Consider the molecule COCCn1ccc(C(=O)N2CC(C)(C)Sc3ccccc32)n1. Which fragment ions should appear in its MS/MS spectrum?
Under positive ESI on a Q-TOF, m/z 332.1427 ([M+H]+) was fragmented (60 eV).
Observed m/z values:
big peaks	95.0241 [C4H3N2O+] 153.0662 [C7H9N2O2+]
mid-size peaks	109.0396 [C5H5N2O+] 121.0401 [C6H5N2O+] 93.0446 [C5H5N2+]
Collision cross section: 176.2
